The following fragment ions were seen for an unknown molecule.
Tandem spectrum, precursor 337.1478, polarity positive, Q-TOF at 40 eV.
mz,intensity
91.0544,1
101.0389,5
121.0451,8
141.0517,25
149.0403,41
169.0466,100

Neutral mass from [M+H]+: 337.1478 - 1.0073 = 336.1405 Da.
Accurate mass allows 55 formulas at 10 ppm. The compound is C16H18F2N4O2 (+2.2 ppm, 9 rings plus double bonds).
Annotated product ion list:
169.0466 C9H7F2O+, loss of C7H12N4O
141.0517 C8H7F2+, loss of C8H12N4O2
121.0451 C8H6F+, loss of C8H13FN4O2
101.0389 C8H5+, loss of C8H14F2N4O2
Substructures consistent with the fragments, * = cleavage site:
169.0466 *C(=O)c1ccc(C(C)(F)F)cc1
141.0517 *c1ccc(C(C)(F)F)cc1
ID: CC(F)(F)c1ccc(C(=O)N2CCCC(c3nc(=O)[nH][nH]3)C2)cc1  FORMULA: C16H18F2N4O2
